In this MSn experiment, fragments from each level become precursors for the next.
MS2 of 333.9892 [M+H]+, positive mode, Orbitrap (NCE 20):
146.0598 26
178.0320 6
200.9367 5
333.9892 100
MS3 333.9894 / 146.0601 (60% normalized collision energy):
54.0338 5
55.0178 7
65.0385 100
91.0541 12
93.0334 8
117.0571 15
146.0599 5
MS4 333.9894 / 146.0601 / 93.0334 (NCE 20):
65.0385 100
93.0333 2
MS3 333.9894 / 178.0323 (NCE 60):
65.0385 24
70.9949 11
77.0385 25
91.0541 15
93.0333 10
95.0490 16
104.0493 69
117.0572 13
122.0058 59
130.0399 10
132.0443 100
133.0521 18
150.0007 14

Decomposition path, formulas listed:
C15H13BrNOS+, minus C6H5BrS gives C9H8NO+, minus C3H3N gives C6H5O+
C15H13BrNOS+, minus C6H5Br gives C9H8NOS+
{"formula": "C15H12BrNOS", "smiles": "Brc1ccc(SCCc2nc3ccccc3o2)cc1"}
